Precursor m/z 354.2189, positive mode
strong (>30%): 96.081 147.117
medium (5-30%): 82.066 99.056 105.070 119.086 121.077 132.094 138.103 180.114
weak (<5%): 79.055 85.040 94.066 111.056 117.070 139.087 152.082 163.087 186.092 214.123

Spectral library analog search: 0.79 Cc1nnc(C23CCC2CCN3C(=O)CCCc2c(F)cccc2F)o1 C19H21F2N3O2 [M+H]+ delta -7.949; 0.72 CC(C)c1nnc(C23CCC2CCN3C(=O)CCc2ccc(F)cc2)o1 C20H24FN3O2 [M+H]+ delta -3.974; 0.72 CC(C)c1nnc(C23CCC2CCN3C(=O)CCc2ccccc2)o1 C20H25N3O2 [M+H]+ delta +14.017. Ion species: [M+H]+. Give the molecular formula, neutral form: C21H27N3O2. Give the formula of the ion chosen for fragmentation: C21H28N3O2+. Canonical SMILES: Cc1nnc(C23CCC2CCN3C(=O)Cc2ccc(C(C)(C)C)cc2)o1. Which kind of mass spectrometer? Bruker timsTOF Pro 2. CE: 40 eV. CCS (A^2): 192.1.
